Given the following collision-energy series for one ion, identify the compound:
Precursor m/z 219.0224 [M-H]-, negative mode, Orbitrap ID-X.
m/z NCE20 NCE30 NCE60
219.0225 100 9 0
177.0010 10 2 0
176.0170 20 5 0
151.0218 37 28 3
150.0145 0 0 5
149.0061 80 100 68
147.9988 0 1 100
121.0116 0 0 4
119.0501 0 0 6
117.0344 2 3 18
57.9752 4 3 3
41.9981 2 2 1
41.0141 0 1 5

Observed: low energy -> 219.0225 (C10H7N2O2S-) base peak; high energy -> 147.9988 (C8H4OS-) base peak.
Major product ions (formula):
176.0170 C9H6NOS-; 151.0218 C8H7OS-; 149.0061 C8H5OS-; 147.9988 C8H4OS-; 117.0344 C8H5O-
Anyone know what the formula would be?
C10H8N2O2S
Elucidated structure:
NC1=NC(=O)C(=Cc2ccc(O)cc2)S1
